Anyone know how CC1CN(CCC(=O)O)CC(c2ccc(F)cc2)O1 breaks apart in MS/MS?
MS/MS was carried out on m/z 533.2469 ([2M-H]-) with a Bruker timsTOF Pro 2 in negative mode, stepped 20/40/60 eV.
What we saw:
266.1198  1.00 = C14H17FNO3-,
125.0405  0.17 = C7H6FO-,
95.0292  0.05 = C6H4F-
Ion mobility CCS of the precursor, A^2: 222.2
